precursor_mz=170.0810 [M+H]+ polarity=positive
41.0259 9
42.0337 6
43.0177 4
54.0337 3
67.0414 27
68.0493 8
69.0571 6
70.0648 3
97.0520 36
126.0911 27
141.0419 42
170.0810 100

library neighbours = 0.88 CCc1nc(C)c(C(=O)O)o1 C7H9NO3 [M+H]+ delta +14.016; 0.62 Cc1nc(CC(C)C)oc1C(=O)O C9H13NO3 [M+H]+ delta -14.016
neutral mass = 169.0739
formula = C8H11NO3
name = 4-methyl-2-propyl-1,3-oxazole-5-carboxylic acid
smiles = c1(C(=O)O)oc(CCC)nc1C
instrument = Orbitrap ID-X, MSn scans merged into one pseudo-MS2
collision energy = merged NCE 20/40/45/60
